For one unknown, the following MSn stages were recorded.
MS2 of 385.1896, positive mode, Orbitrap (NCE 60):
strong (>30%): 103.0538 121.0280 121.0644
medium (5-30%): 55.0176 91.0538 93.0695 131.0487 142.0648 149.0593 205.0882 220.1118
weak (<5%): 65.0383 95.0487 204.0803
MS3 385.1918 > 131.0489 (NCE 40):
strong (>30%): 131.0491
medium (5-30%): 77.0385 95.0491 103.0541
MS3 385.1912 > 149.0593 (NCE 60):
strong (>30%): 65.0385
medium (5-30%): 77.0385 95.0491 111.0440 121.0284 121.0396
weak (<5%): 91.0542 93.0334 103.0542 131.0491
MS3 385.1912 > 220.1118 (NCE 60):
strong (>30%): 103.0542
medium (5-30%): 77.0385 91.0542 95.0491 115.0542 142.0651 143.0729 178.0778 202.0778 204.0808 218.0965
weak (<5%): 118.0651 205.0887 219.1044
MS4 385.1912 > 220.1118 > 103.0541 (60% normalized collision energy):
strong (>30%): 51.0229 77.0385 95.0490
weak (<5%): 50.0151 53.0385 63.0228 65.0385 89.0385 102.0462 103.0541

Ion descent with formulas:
C25H25N2O2+ -(C16H18N2O)-> C9H7O+
C25H25N2O2+ -(C16H16N2)-> C9H9O2+
C25H25N2O2+ -(C9H11NO2)-> C16H14N+ -(C8H7N)-> C8H7+
- Which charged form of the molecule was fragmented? [M+H]+
- Elemental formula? C25H24N2O2
- Can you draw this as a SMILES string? CCOc1ccccc1C(=O)NCC(c1ccccc1)c1c[nH]c2ccccc12
